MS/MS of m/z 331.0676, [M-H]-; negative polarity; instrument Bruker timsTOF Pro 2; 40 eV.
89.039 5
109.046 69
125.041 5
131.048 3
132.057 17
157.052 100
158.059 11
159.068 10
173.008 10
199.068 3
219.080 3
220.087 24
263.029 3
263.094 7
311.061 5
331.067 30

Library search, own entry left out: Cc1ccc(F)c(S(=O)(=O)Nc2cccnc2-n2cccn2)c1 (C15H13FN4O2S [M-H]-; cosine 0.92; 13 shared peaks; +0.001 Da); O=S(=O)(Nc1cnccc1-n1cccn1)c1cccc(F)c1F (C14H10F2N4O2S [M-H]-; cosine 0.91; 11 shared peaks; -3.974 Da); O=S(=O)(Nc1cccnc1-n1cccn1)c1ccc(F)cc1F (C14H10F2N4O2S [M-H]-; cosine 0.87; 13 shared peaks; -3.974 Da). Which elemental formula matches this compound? C15H13FN4O2S. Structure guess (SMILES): Cc1ccc(S(=O)(=O)Nc2cnccc2-n2cccn2)c(F)c1.
